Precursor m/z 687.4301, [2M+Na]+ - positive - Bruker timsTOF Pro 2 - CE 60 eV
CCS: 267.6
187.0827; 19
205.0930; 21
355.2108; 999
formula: C18H28N4O2
fragments: 355.2108 C18H28N4NaO2+
